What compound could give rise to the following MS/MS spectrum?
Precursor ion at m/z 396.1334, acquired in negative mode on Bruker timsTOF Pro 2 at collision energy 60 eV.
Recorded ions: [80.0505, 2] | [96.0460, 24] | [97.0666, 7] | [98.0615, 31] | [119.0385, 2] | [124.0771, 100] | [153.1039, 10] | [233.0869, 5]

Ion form [M+HCOO]-; neutral M computed as 396.1334 - 44.9982 = 351.1352.
Mass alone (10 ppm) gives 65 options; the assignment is C17H22ClN3O3, error +0.6 ppm, RDBE 8.
Diagnostic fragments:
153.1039 C8H13N2O-, loss of C10H10ClNO4
124.0771 C7H10NO-, loss of C11H13ClN2O4
98.0615 C5H8NO-, loss of C13H15ClN2O4
97.0666 C6H9O-, loss of C12H14ClN3O4
96.0460 C5H6NO-, loss of C13H17ClN2O4
Taken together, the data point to N-[(4-chloro-2-methoxyphenyl)methyl]-3-cyclobutaneamidoazetidine-1-carboxamide (C17H22ClN3O3; COc1cc(Cl)ccc1CNC(=O)N1CC(NC(=O)C2CCC2)C1).
